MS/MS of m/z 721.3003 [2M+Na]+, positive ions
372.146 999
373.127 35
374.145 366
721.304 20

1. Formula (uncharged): C18H24ClN3O2
2. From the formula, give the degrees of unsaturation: 8
3. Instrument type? Bruker timsTOF Pro 2
4. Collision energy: 20 eV
5. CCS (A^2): 270.4
